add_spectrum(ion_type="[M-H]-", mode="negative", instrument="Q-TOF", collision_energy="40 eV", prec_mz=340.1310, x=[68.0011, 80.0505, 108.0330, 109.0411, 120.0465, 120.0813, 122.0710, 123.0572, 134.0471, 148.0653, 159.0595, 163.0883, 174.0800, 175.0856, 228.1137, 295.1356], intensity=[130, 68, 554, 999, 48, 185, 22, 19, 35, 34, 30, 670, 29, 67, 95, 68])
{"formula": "C18H19N3O4", "groups": "carboxylic acid; amide; benzene ring; piperidine", "smiles": "O=C(O)c1cccc(C(=O)N2CCCC(c3noc(C4CC4)n3)C2)c1"}
